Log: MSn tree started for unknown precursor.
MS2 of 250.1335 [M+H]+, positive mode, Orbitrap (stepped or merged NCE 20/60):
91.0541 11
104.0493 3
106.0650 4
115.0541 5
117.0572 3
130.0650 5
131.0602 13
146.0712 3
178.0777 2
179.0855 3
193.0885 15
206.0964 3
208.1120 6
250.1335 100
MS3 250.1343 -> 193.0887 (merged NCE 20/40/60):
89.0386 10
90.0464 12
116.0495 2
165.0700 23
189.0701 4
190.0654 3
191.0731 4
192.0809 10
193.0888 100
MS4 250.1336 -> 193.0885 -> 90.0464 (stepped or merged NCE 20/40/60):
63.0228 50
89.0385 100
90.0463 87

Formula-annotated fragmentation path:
C16H16N3+ -(C2H5N2)-> C14H11N+ -(C7H5N)-> C7H6+
Q: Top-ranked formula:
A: C16H15N3
Q: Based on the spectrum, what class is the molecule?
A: Dibenzazepines
Q: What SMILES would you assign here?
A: NC1=NCC2c3ccccc3Cc3ccccc3N12
Q: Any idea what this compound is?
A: epinastine
